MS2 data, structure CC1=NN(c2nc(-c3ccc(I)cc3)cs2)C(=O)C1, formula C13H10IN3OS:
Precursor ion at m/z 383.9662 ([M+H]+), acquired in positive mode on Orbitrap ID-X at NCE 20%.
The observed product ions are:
tall: 383.966
medium: 84.044,174.024,257.061
short: 355.971
